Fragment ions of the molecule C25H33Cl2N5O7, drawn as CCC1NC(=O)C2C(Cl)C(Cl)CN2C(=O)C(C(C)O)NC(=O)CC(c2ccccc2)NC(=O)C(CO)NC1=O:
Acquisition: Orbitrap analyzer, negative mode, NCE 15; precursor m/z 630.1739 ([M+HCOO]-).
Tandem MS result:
mass_to_charge: [252.0969, 281.1234, 401.1818, 468.1867, 494.2011, 504.1631, 512.2125, 548.1891]
height: [0.05, 0.19, 0.04, 1.00, 0.07, 0.67, 0.06, 0.12]
annotation: [null, null, null, null, null, null, null, "C25H31ClN5O7-"]
